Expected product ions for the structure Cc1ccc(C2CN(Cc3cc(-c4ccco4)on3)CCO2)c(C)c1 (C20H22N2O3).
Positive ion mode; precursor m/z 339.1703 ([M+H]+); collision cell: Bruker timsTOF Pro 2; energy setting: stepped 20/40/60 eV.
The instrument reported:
| m/z | rel. int. |
|---|---|
| 94.065 | 196 |
| 95.013 | 207 |
| 112.076 | 276 |
| 119.086 | 572 |
| 160.113 | 210 |
| 208.098 | 158 |
| 243.150 | 182 |
| 339.171 | 999 |
